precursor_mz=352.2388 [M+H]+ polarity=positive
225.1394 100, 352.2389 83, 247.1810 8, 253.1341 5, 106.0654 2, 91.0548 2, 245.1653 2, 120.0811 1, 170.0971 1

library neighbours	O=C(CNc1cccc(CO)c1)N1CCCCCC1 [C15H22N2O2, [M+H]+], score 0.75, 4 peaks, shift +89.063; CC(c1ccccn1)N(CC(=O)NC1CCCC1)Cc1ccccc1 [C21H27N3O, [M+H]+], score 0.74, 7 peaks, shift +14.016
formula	C22H29N3O
precursor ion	C22H30N3O+
smiles	CC(c1ccccn1)N(CC(=O)N1CCCCCC1)Cc1ccccc1
name	1-(azepan-1-yl)-2-{benzyl[1-(pyridin-2-yl)ethyl]amino}ethan-1-one
instrument	Bruker timsTOF Pro 2
collision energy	20 eV
ccs	185.3
